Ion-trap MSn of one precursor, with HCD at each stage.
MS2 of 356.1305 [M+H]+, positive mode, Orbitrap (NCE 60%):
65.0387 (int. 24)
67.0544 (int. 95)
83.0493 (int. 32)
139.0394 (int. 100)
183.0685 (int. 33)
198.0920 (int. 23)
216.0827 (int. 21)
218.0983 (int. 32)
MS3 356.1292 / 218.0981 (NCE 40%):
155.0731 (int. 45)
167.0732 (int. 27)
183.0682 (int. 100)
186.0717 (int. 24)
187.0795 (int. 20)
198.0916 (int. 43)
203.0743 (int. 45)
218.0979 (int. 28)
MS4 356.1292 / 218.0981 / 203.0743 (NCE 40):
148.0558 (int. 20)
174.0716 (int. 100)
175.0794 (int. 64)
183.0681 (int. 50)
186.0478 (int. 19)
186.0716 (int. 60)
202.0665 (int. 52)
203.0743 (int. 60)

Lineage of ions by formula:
C20H19FNO4+, minus C7H6O3 gives C13H13FNO+, minus CH3 gives C12H10FNO+
Question: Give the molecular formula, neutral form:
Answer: C20H18FNO4
Question: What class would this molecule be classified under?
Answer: Benzene and substituted derivatives / Biphenyls and derivatives
Question: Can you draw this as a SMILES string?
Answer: C1(C(=O)O)=C(C(=O)Nc2ccc(-c3cccc(OC)c3)cc2F)CCC1
Question: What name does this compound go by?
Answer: Vidofludimus
